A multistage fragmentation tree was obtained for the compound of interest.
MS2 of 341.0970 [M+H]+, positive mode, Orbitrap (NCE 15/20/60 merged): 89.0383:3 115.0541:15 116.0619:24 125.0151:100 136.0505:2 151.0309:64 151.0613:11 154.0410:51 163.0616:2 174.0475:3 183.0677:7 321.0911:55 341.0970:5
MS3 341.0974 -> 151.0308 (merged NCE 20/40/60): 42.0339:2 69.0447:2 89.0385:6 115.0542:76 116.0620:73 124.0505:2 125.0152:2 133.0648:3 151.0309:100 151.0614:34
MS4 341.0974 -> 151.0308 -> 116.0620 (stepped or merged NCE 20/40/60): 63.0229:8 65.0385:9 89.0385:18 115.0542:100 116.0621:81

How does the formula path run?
C15H16ClF2N4O+ -(C6H8F2N4O)-> C9H8Cl+ -(Cl)-> C9H8+
Question: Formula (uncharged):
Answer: C15H15ClF2N4O
Question: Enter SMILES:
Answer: c1cc(C2CN(C(=O)Nc3cnn(C)c3C(F)F)C2)ccc1Cl
